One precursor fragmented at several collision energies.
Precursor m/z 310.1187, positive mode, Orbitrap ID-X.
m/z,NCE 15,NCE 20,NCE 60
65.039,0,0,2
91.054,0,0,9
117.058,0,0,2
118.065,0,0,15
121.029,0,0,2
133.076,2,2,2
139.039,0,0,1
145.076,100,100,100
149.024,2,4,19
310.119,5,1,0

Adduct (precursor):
[M+H]+
Top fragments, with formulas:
149.024 C8H5O3+, 145.076 C9H9N2+, 118.065 C8H8N+
Top-ranked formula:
C17H15N3O3
Structural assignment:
c1ccc2c(c1)c(CNC(=O)c1ccc3c(c1)OCO3)nn2C
